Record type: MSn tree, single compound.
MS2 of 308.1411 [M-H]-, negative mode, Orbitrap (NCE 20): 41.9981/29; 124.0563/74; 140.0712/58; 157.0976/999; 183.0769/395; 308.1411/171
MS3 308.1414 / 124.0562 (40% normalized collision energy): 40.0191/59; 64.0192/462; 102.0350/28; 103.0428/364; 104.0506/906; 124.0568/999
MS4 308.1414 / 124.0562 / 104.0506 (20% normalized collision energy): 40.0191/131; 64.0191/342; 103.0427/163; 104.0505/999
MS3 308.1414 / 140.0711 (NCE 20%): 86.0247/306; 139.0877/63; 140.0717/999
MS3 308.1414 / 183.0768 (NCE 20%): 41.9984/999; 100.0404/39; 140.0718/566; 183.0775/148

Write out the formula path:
C15H19FN3O3-, minus C8H12N2O3 gives C7H7FN-, minus FH gives C7H6N-
C15H19FN3O3-, minus C8H9FN2O gives C7H10NO2-
C15H19FN3O3-, minus C7H8FN gives C8H11N2O3-
{"formula": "C15H20FN3O3", "smiles": "Cc1cc(F)cc(NC(=O)NC2CCN(CC(=O)O)CC2)c1"}
